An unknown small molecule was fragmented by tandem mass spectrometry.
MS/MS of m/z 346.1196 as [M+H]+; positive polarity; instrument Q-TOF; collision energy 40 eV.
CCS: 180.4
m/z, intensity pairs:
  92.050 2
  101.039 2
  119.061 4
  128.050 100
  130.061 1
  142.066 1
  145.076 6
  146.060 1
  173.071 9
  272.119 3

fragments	173.071 C10H9N2O+; 145.076 C9H9N2+; 128.050 C9H6N+
formula	C20H15N3O3
rdbe	15
groups	ester; benzene ring; pyridine; pyrimidine
smiles	Cc1ccc2nc(COC(=O)c3ccc4ccccc4n3)cc(=O)n2c1
